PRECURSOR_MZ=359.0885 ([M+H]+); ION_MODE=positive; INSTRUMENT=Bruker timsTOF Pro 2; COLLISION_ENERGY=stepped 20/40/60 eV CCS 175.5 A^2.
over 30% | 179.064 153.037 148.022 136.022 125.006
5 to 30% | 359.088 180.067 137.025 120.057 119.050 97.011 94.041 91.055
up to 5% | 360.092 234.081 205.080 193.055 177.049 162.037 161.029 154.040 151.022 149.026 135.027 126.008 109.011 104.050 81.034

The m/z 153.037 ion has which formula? C8H9OS+
Which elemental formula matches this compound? C18H18N2O2S2
Detected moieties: amide; phenol; thioether; benzene ring; thiazole
In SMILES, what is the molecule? CC(Sc1ccc(O)cc1)C(=O)N(C)Cc1nc2ccccc2s1
